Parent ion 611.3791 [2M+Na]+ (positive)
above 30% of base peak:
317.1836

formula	C16H26N2O3
precursor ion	C32H52N4NaO6+
fragments	317.1836 C16H26N2NaO3+
instrument	Bruker timsTOF Pro 2
collision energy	20 eV
ccs	251.0
